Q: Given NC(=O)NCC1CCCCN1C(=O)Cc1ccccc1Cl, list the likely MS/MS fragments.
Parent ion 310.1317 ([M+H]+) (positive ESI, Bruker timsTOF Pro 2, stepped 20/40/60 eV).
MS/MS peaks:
BIG PEAKS (> 30 %) at m/z 125.0158 141.1029 293.1060.
MID-SIZE PEAKS (5–30 %) at m/z 96.0811 98.0966 250.0997.
SMALL PEAKS (≤ 5 %) at m/z 79.0547 81.0697 89.0388 90.0469 115.1227 140.1195 267.1259.
Collision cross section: 168.0
